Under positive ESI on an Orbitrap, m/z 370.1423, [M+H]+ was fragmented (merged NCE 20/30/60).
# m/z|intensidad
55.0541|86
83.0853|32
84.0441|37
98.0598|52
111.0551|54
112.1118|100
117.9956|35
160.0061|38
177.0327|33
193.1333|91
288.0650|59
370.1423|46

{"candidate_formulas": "C18H20N5O2P (-1.2 ppm), C16H23N3O5S (-2.2 ppm), C15H29FNO2PS2 (-3.0 ppm); 43 CHNOPSFCl formulas within 5 ppm", "formula": "C16H23N3O5S", "smiles": "Cc1noc(C)c1S(=O)(=O)NC(=O)C1CC(=O)N(C2CCCCC2)C1"}
